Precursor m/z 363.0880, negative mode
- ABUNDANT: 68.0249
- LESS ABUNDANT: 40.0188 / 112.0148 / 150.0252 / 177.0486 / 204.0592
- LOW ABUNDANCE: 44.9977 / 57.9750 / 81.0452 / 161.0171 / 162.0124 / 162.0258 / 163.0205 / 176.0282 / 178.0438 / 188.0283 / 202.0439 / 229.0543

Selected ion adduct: [M+HCOO]-. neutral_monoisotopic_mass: 318.0899. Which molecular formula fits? C13H14N6O2S. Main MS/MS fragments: 204.0592 C10H10N3S-; 178.0438 C8H8N3S-; 177.0486 C9H9N2S-; 150.0252 C7H6N2S-; 112.0148 C3H2N3O2-; 68.0249 C2H2N3-; 44.9977 CHO2-; 40.0188 C2H2N-. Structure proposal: CCc1cc2c(NCCn3cc(C(=O)O)nn3)ncnc2s1. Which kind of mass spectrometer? Orbitrap ID-X. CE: NCE 60%.
